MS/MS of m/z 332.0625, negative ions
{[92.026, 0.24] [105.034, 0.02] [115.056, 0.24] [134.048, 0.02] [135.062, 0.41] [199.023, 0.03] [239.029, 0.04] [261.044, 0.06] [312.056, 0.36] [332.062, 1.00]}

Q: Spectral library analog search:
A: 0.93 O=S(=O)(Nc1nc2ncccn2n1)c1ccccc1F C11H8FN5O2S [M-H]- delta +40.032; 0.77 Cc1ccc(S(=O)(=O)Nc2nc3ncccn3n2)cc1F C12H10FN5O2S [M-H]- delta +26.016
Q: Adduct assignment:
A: [M-H]-
Q: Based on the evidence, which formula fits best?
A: C14H12FN5O2S
Q: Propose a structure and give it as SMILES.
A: C1(c2ccc(S(=O)(=O)Nc3nc4ncccn4n3)c(F)c2)CC1
Q: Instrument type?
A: Bruker timsTOF Pro 2
Q: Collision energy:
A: stepped 20/40/60 eV
Q: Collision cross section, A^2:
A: 178.5
